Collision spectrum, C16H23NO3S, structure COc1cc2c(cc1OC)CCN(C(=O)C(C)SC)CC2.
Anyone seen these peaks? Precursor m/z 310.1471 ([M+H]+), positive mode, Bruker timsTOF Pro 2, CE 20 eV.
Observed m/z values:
75.0259 / 10 <C3H7S+>; 206.1176 / 7 <C12H16NO2+>; 208.1337 / 100 <C12H18NO2+>; 262.1433 / 3 <C15H20NO3+>; 310.1472 / 65 <C16H24NO3S+>
CCS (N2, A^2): 167.3
